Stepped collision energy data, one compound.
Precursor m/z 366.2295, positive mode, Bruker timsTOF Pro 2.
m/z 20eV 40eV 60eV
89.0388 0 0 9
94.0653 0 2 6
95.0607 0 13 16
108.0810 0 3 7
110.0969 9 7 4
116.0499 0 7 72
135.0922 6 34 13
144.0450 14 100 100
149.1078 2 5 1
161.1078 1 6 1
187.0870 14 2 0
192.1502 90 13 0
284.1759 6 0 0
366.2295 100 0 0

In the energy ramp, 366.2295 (C21H28N5O+) starts as the base peak and 144.0450 (C9H6NO+) ends as it.
Question: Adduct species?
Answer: [M+H]+
Question: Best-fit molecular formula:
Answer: C21H27N5O
Question: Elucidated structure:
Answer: CN(CC1CCCN(C)C1c1cnn(C)c1)C(=O)c1cc2ccccn2c1
Question: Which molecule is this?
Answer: N-methyl-N-{[(2R,3S)-1-methyl-2-(1-methyl-1H-pyrazol-4-yl)piperidin-3-yl]methyl}indolizine-2-carboxamide
